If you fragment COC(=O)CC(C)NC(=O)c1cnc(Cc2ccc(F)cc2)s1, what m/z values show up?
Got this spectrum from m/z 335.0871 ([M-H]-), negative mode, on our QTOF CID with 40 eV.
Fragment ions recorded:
strong (>30%): 134.0421 192.0289 [C10H7FNS-]
medium (5-30%): 235.0350 [C11H8FN2OS-] 235.0380
weak (<5%): 235.0320
Ion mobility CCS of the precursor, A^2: 185.5
